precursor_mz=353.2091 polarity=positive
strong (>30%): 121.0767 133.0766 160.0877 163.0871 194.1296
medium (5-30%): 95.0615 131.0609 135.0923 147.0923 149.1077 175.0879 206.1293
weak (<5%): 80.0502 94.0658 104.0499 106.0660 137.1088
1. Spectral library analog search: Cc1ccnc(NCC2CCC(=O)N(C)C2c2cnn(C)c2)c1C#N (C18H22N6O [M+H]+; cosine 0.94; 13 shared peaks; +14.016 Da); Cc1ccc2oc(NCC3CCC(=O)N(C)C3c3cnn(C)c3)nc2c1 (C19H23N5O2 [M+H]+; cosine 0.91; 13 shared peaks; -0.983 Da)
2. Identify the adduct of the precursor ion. [M+H]+
3. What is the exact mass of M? 352.2012
4. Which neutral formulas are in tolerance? C17H33ClO5 (+0.5 ppm), C11H26ClFN10 (+1.1 ppm), C19H24N6O (+1.9 ppm), C20H29FO4 (-9.0 ppm); 36 CHNOPSFCl formulas within 10 ppm
5. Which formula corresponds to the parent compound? C19H24N6O
6. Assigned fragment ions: 194.1296 C10H16N3O+; 163.0871 C9H11N2O+; 160.0877 C9H10N3+; 133.0766 C8H9N2+; 121.0767 C7H9N2+
7. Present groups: lactam; nitrile; pyridine; pyrazole
8. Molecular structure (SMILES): Cc1cc(C)c(C#N)c(NCC2CCC(=O)N(C)C2c2cnn(C)c2)n1
9. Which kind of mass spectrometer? Bruker timsTOF Pro 2
10. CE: 40 eV
11. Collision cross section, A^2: 185.6
